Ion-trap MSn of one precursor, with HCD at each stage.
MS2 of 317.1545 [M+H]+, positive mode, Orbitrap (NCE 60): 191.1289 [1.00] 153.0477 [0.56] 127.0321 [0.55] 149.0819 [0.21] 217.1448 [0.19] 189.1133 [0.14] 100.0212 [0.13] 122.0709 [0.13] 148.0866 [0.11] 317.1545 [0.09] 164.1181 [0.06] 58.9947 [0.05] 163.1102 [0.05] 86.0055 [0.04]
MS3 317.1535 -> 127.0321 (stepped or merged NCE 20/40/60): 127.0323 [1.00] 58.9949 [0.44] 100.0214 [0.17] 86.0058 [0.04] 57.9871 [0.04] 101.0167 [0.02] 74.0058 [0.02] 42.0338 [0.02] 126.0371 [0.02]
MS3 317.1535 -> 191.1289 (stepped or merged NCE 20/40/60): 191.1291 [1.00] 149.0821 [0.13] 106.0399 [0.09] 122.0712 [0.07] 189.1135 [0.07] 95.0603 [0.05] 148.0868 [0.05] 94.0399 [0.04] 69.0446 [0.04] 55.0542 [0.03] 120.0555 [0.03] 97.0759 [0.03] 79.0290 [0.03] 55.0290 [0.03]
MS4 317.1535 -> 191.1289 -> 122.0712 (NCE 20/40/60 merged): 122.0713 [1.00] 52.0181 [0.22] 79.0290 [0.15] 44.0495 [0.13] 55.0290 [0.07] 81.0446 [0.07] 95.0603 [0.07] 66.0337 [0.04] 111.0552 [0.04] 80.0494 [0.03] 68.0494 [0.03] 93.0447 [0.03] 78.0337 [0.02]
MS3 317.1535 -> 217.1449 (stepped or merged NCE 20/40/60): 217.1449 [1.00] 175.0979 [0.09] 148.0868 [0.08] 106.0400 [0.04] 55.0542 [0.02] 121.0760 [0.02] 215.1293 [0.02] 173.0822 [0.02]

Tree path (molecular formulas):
C15H21N6S+ -(C10H14N4)-> C5H7N2S+
C15H21N6S+ -(C5H6N2S)-> C10H15N4+ -(C4H7N)-> C6H8N3+
C15H21N6S+ -(C3H4N2S)-> C12H17N4+
Formula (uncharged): C15H20N6S. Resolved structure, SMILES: c1cc(N2CCN(c3nccs3)CC2)nc(N2CCCC2)n1.
